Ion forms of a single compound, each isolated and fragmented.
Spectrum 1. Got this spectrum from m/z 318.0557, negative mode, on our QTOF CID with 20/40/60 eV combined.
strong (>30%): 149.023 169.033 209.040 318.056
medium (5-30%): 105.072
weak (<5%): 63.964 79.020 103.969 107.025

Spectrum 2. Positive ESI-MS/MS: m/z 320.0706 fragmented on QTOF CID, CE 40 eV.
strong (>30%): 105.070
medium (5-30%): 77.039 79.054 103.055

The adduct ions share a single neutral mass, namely 319.0630 from 318.0557 as [M-H]-; 319.0633 from 320.0706 as [M+H]+.
Give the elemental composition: C14H13N3O4S. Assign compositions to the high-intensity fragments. from the [M+H]+ precursor, 105.070 C8H9+; 103.055 C8H7+; 77.039 C6H5+. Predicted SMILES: Cc1ccc(C)c(S(=O)(=O)Nc2nnc(-c3ccco3)o2)c1. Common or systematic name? N-[5-(furan-2-yl)-1,3,4-oxadiazol-2-yl]-2,5-dimethylbenzene-1-sulfonamide.
